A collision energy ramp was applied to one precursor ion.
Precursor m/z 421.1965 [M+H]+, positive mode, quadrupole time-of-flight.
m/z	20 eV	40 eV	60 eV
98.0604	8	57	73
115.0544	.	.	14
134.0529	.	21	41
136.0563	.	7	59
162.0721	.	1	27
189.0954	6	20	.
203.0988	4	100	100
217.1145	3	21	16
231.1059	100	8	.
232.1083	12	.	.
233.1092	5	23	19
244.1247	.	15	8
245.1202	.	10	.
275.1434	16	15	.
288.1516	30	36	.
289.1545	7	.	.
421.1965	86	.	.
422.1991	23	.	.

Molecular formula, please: C20H23F3N6O
Molecular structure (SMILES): Cc1nn(-c2ccccc2F)c(C)c1C1COCCN1Cc1ncnn1CC(F)F
